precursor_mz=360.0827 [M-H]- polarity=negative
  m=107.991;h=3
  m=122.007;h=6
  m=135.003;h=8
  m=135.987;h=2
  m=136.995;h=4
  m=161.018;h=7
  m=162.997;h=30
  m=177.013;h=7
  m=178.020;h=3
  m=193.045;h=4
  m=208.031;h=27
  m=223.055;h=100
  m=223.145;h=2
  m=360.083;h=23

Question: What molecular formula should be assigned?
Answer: C17H16FN3O3S
Question: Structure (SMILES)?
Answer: COCc1nc(OC)c2c(C)c(C(=O)Nc3ccc(F)cc3)sc2n1
Question: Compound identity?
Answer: N-(4-fluorophenyl)-4-methoxy-2-(methoxymethyl)-5-methylthieno[2,3-d]pyrimidine-6-carboxamide
Question: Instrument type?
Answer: Bruker timsTOF Pro 2
Question: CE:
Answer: stepped 20/40/60 eV
Question: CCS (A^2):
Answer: 188.1
